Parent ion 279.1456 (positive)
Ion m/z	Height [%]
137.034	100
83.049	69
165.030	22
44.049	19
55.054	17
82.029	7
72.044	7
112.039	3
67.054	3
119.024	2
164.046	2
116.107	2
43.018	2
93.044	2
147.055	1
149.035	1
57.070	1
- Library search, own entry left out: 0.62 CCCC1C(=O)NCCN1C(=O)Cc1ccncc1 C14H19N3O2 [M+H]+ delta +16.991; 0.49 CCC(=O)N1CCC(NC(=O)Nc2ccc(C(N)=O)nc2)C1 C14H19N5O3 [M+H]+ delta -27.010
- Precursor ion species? [M+H]+
- Which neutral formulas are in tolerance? C13H18N4O3 (+1.6 ppm), C11H20F2N4S (+2.3 ppm), C11H23N2O4P (-4.4 ppm); 6 CHNOPSFCl formulas within 5 ppm
- Best-fit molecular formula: C13H18N4O3
- Ion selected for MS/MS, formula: C13H19N4O3+
- Functional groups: amide, urea, pyridine
- Any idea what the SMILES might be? CN(CC1CCOC1)C(=O)Nc1cccc(C(N)=O)n1
- Instrument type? Orbitrap ID-X
- Energy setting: 60% (normalized)
